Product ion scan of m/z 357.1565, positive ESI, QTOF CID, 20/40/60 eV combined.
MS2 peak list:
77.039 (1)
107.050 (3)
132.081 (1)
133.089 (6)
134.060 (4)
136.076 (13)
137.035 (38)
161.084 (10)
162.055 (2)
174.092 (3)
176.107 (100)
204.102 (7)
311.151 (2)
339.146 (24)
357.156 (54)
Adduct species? [M+H]+
What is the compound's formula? C18H20N4O4
What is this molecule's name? N-[1-(3-methoxyphenyl)-2-oxopiperidin-3-yl]-2H,3H-pyrazolo[3,2-b][1,3]oxazole-6-carboxamide
SMILES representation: COc1cccc(N2CCCC(NC(=O)c3cc4n(n3)CCO4)C2=O)c1
